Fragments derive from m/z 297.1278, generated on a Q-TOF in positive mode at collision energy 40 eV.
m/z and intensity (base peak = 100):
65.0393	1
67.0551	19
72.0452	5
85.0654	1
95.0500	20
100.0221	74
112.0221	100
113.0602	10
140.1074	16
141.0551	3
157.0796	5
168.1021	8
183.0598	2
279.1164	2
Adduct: [M+H]+
Formula: C14H20N2O3S
Precursor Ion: C14H21N2O3S+
Fragments: 112.0221 C5H6NS+, 100.0221 C4H6NS+, 95.0500 C6H7O+
Smiles: CCN(CCc1nccs1)C(=O)C1CCC(C(=O)O)C1
